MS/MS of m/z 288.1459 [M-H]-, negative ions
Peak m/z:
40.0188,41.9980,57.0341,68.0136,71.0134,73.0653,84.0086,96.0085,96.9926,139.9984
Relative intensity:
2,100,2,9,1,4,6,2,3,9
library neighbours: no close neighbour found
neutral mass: 289.1525
formula: C13H23NO6
precursor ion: C13H22NO6-
fragments: 139.9984 C5H2NO4-; 68.0136 C3H2NO-; 41.9980 CNO-
diagnostic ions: 41.9980 = cyanate
smiles: CC(C)(C)OC(=O)NC(CC(=O)O)C(=O)OC(C)(C)C
name: Boc-d-asp-otbu
instrument: Orbitrap ID-X
collision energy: 60% (normalized)
